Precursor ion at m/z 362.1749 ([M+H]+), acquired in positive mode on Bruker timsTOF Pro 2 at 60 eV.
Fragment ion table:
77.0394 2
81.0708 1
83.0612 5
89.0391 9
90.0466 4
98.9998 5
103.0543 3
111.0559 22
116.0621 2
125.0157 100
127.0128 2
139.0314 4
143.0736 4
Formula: C18H24ClN5O
Smiles: NCCn1cc(C(=O)NCC2(c3ccc(Cl)cc3)CCCCC2)nn1
Name: 1-(2-aminoethyl)-N-{[1-(4-chlorophenyl)cyclohexyl]methyl}-1H-1,2,3-triazole-4-carboxamide
